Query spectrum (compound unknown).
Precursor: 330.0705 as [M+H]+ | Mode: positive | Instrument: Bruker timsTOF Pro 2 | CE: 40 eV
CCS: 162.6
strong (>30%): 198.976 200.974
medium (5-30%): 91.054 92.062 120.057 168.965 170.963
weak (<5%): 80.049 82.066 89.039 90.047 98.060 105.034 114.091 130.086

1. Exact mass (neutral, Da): 329.0627
2. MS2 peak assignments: 198.976 C8H8BrO+, 168.965 C7H6Br+, 120.057 C8H8O+
3. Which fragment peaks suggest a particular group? 91.054 = benzyl/tropylium
4. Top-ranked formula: C14H20BrNO3
5. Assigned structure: COc1ccc(Br)c(CN2CC(OC)CC2CO)c1
6. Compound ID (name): [(2S,4S)-1-[(2-bromo-5-methoxyphenyl)methyl]-4-methoxypyrrolidin-2-yl]methanol
